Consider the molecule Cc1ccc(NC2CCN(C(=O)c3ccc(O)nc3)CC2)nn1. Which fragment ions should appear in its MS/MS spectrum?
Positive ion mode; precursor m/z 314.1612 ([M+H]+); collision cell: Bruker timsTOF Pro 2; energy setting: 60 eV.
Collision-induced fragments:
strong (>30%): 94.030 110.072 122.025
medium (5-30%): 66.035 84.080
weak (<5%): 82.067 93.045
Collision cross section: 175.2
